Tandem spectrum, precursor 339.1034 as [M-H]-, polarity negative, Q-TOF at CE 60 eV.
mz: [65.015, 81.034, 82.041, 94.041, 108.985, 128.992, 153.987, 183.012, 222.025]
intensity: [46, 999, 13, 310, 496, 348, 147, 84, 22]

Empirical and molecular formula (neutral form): C15H18ClFN4O2
Which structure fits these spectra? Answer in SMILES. CC(C)(O)CNC(=O)Nc1ccnn1Cc1ccc(Cl)c(F)c1
Annotated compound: 1-{1-[(4-chloro-3-fluorophenyl)methyl]-1H-pyrazol-5-yl}-3-(2-hydroxy-2-methylpropyl)urea
